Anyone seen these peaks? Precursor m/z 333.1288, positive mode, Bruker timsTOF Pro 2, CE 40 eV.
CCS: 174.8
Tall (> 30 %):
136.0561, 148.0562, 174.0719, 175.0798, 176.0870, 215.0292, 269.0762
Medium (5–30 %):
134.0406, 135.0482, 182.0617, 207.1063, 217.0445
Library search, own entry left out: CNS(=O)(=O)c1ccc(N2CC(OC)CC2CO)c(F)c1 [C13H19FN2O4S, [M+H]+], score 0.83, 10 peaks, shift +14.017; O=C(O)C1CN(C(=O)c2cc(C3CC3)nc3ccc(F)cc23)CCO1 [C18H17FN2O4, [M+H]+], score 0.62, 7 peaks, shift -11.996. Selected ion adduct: [M+H]+. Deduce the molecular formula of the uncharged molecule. C14H21FN2O4S. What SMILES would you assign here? CNS(=O)(=O)c1ccc(N2CC(OC)CC2COC)c(F)c1.
